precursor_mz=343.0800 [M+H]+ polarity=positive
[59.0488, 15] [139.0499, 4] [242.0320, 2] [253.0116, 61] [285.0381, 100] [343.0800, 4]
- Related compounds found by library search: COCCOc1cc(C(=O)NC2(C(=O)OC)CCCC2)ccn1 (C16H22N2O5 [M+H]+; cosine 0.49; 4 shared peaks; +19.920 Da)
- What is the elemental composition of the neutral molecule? C13H15ClN4O5
- Best-matching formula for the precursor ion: C13H16ClN4O5+
- Which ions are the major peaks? 285.0381 C10H10ClN4O4+; 253.0116 C9H6ClN4O3+; 139.0499 C6H7N2O2+; 59.0488 C3H7O+
- Write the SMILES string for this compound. COCCOc1cnn(-c2nc(OC)cc(OC)n2)c(=O)c1Cl
- Instrument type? Orbitrap ID-X
- Collision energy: 30% (normalized)
